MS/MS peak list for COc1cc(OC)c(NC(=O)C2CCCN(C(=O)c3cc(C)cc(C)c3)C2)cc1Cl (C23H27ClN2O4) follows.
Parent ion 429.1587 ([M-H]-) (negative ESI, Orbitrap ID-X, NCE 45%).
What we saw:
high: [197.997 [C8H5ClNO3-]]
mid: [182.973; 155.986; 171.010]
low: [281.071 [C13H14ClN2O3-]; 399.113 [C21H20ClN2O4-]; 414.137 [C22H23ClN2O4-]; 221.025; 174.093 [C11H12NO-]]
